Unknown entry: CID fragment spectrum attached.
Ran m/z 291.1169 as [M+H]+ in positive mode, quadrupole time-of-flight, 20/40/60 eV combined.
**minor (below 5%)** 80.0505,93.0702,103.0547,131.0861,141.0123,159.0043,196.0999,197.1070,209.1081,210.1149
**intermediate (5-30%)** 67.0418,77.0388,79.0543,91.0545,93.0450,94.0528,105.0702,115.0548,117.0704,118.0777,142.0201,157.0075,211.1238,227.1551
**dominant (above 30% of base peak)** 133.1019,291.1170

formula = C15H18N2O2S
smiles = O=S(=O)(Nc1ccncc1)c1c(C)c(C)cc(C)c1C
